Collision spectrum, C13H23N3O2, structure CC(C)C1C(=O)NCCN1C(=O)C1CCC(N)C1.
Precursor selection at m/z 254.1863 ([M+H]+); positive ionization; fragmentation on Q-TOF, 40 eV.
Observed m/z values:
65.038: 3 [C5H5+];
67.054: 34 [C5H7+];
69.070: 19 [C5H9+];
72.044: 16 [C3H6NO+];
72.081: 25 [C4H10N+];
84.081: 20 [C5H10N+];
86.097: 5 [C5H12N+];
94.066: 6 [C6H8N+];
95.049: 4 [C6H7O+];
98.097: 19 [C6H12N+];
100.064: 3 [C4H8N2O+];
110.060: 2 [C6H8NO+];
112.076: 62 [C6H10NO+];
114.092: 16 [C6H12NO+];
115.124: 35 [C6H15N2+];
125.108: 8 [C7H13N2+];
126.092: 4 [C7H12NO+];
138.092: 100 [C8H12NO+];
143.118: 13 [C7H15N2O+]
Collision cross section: 162.6
